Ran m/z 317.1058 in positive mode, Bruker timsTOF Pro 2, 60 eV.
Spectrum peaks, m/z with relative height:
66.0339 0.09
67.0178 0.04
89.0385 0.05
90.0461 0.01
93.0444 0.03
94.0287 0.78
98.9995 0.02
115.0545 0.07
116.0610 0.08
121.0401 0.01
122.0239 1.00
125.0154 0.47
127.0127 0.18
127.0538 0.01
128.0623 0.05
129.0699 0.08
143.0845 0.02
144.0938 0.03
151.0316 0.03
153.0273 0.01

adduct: [M+H]+
formula: C17H17ClN2O2
name: 3-{2-[(2-chlorophenyl)methyl]pyrrolidine-1-carbonyl}pyridin-2-ol
smiles: O=C(c1cccnc1O)N1CCCC1Cc1ccccc1Cl
